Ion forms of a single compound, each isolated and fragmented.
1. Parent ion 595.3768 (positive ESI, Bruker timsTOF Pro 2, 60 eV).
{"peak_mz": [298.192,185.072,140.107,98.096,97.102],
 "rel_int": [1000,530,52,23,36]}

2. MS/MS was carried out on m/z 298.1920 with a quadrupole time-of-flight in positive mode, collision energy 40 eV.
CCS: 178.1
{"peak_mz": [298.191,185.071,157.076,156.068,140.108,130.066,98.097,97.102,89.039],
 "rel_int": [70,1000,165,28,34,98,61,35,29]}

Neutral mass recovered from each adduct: 297.1848 from 595.3768 as [2M+H]+; 297.1847 from 298.1920 as [M+H]+.
Molecular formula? C18H23N3O. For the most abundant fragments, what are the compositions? from the [M+H]+ precursor, 185.071 C11H9N2O+, 157.076 C10H9N2+, 130.066 C9H8N+, 98.097 C6H12N+, 97.102 C7H13+. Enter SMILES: Cc1cc(C(=O)N2CCC(C)(C)CC2)ccc1-n1cccn1.
